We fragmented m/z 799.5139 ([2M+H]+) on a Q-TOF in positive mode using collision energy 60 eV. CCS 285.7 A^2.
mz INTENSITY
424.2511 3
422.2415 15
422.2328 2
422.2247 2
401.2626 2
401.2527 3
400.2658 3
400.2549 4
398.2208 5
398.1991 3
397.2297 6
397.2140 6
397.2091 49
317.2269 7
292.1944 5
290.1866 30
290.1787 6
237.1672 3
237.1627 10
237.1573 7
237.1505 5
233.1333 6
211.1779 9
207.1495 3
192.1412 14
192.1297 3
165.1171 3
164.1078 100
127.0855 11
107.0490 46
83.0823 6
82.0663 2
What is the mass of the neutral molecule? 399.2522. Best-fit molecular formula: C23H33N3O3. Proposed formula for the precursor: C46H67N6O6+. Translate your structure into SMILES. O=C(C1CCCCC1)N1CCC(NC(=O)N(Cc2cccc(O)c2)C2CC2)CC1.
